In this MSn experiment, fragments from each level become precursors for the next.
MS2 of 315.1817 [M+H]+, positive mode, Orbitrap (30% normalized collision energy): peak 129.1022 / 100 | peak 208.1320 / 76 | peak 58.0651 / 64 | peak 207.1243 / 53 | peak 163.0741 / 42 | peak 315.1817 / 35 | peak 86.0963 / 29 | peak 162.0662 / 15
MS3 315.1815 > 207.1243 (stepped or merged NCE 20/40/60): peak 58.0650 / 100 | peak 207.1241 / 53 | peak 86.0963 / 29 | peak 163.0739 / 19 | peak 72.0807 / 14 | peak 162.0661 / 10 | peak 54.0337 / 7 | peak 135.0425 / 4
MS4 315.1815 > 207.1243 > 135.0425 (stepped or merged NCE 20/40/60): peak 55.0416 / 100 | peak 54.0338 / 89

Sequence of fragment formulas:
C17H23N4O2+ -(C7H8O)-> C10H15N4O+ -(C4H10N)-> C6H5N3O+
FORMULA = C17H22N4O2
SMILES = Cc1ccc(OCc2nc(C#N)c(NCCCN(C)C)o2)cc1
